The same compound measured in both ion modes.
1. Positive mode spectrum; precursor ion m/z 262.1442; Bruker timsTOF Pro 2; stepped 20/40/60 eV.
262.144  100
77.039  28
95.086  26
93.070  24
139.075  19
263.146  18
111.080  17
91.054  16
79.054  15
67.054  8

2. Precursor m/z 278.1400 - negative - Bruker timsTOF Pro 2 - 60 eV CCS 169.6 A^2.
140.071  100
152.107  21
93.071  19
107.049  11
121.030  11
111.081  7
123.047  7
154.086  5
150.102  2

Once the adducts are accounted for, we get 279.1475 from 262.1442 as [M+H-H2O]+, 279.1473 from 278.1400 as [M-H]-.
formula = C15H21NO4
fragments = from the [M-H]- precursor, 152.107 C9H14NO-, 140.071 C7H10NO2-, 121.030 C7H5O2-, 107.049 C7H7O-, 93.071 C7H9-
smiles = O=C(NC1CC2CC2(C(=O)O)C1)C1CC2CCC(C1)O2
